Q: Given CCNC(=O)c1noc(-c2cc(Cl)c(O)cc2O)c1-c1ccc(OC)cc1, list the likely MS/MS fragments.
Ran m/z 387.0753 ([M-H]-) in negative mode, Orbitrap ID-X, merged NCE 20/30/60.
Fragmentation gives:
124.980: 63, 131.037: 81, 142.990: 17, 168.970: 100, 186.980: 29, 202.074: 32, 217.098: 37, 272.996: 15, 301.014: 19, 315.029: 25, 316.037: 84, 387.074: 49
